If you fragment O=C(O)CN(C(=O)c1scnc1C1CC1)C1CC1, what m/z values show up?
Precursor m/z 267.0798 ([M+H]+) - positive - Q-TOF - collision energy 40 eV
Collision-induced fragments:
LOW ABUNDANCE (up to 5%) | 134.0066; 126.0379
LESS ABUNDANT (5 to 30%) | 152.0171; 80.0505
ABUNDANT (over 30%) | 124.0223; 97.0117
Ion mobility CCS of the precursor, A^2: 157.3
